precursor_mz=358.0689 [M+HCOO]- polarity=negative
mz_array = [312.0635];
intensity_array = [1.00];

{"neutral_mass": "313.0708", "formula": "C10H14F3N3O3S", "neutral_losses": "CH2O2 (formic acid from the adduct) to 312.0635", "smiles": "O=S(=O)(NCC(F)(F)F)c1cnn(C2CCOCC2)c1", "instrument": "Orbitrap ID-X", "collision_energy": "NCE 20"}
